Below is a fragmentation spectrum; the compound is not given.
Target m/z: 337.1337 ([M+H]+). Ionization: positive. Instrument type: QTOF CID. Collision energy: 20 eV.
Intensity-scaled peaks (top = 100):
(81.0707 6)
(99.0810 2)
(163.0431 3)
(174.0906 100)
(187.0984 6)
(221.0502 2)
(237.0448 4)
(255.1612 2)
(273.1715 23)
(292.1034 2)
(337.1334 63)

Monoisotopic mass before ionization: 336.1256. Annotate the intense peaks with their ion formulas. 237.0448 C9H9N4O2S+; 81.0707 C6H9+. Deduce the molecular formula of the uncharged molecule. C15H20N4O3S. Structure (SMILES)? Cn1cnc(-c2cccc(NS(=O)(=O)CC3CCCCO3)c2)n1.
